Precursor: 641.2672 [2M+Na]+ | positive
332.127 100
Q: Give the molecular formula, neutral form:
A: C16H20FNO4
Q: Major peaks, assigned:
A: 332.127 C16H20FNNaO4+
Q: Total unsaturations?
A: 7
Q: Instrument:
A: Bruker timsTOF Pro 2
Q: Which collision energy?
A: 20 eV
Q: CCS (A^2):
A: 235.9
